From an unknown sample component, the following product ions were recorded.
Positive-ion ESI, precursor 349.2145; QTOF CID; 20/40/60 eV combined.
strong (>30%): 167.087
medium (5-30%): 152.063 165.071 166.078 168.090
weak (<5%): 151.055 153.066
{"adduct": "[M+H]+", "precursor_ion": "C20H25N6+", "fragments": "167.087 C13H11+, 165.071 C13H9+", "formula": "C20H24N6", "groups": "tertiary amine; benzene ring; piperazine", "smiles": "Cn1nnc(CN2CCN(C(c3ccccc3)c3ccccc3)CC2)n1"}
